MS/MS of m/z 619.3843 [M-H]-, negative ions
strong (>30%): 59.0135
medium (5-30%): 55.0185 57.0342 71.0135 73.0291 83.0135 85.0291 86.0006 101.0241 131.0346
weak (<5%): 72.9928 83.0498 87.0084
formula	C35H56O9
precursor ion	C35H55O9-
fragments	101.0241 C4H5O3-; 71.0135 C3H3O2-; 59.0135 C2H3O2-
rdbe	8
class	Steroids and steroid derivatives / Steroidal glycosides
smiles	CC(=CCCC(C)C1CC(O)C2(C)C3CCC4C(C)(C)C(OC5OCC(O)C(O)C5O)CCC45CC35CC(O)C12C)C(=O)O
instrument	Orbitrap ID-X
collision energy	NCE 60%
